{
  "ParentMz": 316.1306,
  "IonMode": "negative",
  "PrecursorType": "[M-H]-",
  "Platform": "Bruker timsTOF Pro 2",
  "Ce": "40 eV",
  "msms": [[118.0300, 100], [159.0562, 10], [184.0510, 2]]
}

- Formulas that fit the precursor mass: C16H19N3O4 (+1.0 ppm), C9H16FN9O3 (+5.9 ppm), C12H25ClFNO5 (-8.4 ppm), C13H23N3O4S (-9.6 ppm); 41 CHNOPSFCl formulas within 10 ppm
- Molecular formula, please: C16H19N3O4
- What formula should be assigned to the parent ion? C16H18N3O4-
- Annotate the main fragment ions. 159.0562 C9H7N2O-
- Please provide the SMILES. CCC(C)C(NC(=O)c1cc(-c2ccccc2O)[nH]n1)C(=O)O
